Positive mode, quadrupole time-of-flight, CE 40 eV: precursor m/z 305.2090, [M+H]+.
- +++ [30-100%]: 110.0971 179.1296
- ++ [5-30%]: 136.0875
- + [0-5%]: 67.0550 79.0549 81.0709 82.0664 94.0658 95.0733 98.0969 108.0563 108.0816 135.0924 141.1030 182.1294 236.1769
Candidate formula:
C15H24N6O
Top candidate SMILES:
CC(C)(C)c1nc(CN2CCCC(Cn3cncn3)C2)no1
